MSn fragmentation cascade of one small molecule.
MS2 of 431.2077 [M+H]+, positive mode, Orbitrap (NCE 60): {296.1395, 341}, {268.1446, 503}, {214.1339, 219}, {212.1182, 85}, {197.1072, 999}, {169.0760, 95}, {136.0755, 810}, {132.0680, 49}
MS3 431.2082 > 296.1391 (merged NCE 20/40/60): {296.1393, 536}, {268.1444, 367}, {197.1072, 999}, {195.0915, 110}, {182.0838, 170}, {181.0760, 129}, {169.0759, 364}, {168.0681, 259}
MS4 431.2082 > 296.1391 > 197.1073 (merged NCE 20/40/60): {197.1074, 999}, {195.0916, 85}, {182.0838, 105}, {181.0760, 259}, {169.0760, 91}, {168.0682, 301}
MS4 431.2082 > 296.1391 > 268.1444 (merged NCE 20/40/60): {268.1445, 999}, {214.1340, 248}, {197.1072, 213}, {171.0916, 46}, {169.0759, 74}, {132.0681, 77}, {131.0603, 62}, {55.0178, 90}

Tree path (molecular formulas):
C25H27N4O3+ -(C8H9NO)-> C17H18N3O2+ -(C4H5NO2)-> C13H13N2+
C25H27N4O3+ -(C8H9NO)-> C17H18N3O2+ -(CO)-> C16H18N3O+
1. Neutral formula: C25H26N4O3
2. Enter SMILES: COc1cccc(N2CC(C(=O)N3CCC(c4ccc5cccnc5n4)CC3)CC2=O)c1
